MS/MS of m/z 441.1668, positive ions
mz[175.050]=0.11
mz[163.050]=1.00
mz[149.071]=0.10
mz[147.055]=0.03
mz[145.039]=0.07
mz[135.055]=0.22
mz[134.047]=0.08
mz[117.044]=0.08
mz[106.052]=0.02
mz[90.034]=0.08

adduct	[M+H]+
formula	C24H20N6O3
groups	amide, methoxy, benzene ring, pyridine, imidazole, pyrazole
smiles	C(=O)(Nc1ccc(NC(=O)c2cnc3cc(OC)ccn23)c(C)c1)c1cc2ccccn2n1
instrument	Orbitrap ID-X
collision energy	60% (normalized)
